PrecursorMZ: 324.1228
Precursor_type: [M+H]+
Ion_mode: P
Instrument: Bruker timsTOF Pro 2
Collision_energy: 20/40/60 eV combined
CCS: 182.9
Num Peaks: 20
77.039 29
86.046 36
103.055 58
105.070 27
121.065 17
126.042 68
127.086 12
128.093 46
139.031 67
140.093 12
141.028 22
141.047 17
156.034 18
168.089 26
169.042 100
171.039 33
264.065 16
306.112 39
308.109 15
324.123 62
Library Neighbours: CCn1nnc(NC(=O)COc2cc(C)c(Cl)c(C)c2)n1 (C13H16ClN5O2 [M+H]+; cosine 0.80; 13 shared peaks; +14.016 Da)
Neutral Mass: 323.1149
Candidate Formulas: C14H18ClN5O2 (+1.9 ppm), C12H23ClN3O3P (-3.2 ppm), C7H14F5N7O2 (+8.1 ppm), C11H18FN3O7 (+8.2 ppm); 51 CHNOPSFCl formulas within 10 ppm
Formula: C14H18ClN5O2
Groups: amide, benzene ring, aryl chloride
Smiles: CCCn1nnc(NC(=O)COc2cc(C)c(Cl)c(C)c2)n1
